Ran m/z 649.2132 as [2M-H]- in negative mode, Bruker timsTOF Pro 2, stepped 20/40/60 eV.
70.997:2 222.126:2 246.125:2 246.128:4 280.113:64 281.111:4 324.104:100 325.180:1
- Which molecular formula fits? C14H19N3O4S
- Annotated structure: C1(C(=O)Nc2cc(C(=O)O)cs2)CCN(C(=O)N(C)C)CC1
